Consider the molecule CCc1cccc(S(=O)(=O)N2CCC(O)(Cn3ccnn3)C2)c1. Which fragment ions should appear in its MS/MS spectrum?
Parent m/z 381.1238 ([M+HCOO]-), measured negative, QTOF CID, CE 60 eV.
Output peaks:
63.9624:9[O2S-] 68.0243:49[C2H2N3-] 105.0670:9 105.0702:5[C8H9-] 118.0299:8 169.0331:100[C8H9O2S-] 252.0691:5[C12H14NO3S-]
CCS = 181.5
